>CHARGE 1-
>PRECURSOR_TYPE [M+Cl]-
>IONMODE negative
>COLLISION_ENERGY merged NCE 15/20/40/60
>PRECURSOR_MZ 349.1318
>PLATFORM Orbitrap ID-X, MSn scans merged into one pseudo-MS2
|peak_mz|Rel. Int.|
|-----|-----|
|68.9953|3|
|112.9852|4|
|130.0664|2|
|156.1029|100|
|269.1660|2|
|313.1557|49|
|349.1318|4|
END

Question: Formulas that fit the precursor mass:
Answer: C18H22N2O3 (-2.0 ppm), C11H19FN8O2 (+2.9 ppm), C18H25ClF2 (+3.5 ppm), C11H22N8OS (-4.2 ppm), C12H27ClN2O5 (+4.9 ppm); 18 CHNOPSFCl formulas within 5 ppm
Question: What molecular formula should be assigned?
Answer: C18H22N2O3
Question: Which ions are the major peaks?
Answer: 313.1557 C18H21N2O3-; 156.1029 C8H14NO2-
Question: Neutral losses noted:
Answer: ClH (hydrogen chloride) to 313.1557
Question: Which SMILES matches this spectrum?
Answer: Cc1[nH]c2ccccc2c1C(=O)N1CCCC(CCC(=O)O)C1
